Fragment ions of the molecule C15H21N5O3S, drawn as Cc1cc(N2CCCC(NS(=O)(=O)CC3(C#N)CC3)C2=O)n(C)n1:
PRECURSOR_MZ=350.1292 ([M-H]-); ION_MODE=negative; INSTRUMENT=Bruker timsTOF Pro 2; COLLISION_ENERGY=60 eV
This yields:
- tall (30-100%): 63.9636 [O2S-]; 110.0727 [C5H8N3-]
- medium (5-30%): 79.9819 [H2NO2S-]; 80.0513 [C5H6N-]; 159.0235 [C5H7N2O2S-]; 179.1281
- short (0-5%): 64.9709 [HO2S-]; 77.9682; 78.9747 [HNO2S-]; 108.0567 [C5H6N3-]; 112.0087; 144.0124 [C5H6NO2S-]; 159.0186; 179.1333
Ion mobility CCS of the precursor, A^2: 183.5
